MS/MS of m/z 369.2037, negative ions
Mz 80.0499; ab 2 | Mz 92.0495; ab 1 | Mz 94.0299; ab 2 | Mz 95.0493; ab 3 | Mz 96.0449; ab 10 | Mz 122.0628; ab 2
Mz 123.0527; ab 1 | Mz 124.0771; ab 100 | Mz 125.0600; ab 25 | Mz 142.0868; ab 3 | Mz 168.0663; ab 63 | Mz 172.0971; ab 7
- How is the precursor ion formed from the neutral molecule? [M-H]-
- Assigned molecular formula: C18H30N2O6
- Sum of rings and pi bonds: 5
- Resolved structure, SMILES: CCOC(=O)C1(COC)CCN(C(=O)NC2CCC(C(=O)O)CC2)CC1
- Assigned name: 4-{[4-(ethoxycarbonyl)-4-(methoxymethyl)piperidine-1-carbonyl]amino}cyclohexane-1-carboxylic acid
- MS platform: Bruker timsTOF Pro 2
- CE: 60 eV
- CCS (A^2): 193.2
